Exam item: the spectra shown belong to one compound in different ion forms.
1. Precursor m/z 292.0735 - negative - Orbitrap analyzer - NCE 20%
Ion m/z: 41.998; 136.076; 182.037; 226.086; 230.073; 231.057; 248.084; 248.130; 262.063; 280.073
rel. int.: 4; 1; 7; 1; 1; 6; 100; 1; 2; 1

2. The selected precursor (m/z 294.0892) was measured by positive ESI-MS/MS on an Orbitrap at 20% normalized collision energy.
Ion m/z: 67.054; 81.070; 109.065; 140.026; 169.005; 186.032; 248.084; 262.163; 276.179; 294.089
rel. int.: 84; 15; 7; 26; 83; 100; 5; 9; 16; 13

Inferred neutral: 293.0808 from 292.0735 as [M-H]-; 293.0819 from 294.0892 as [M+H]+
- State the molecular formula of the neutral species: C15H16ClNO3
- Annotated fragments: from the [M+H]+ precursor, 186.032 C8H9ClNO2+, 169.005 C8H6ClO2+, 140.026 C7H7ClN+, 81.070 C6H9+, 67.054 C5H7+
- Suggested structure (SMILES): C(=O)(CC1C=CCC1)NC(C(=O)O)c1ccc(Cl)cc1
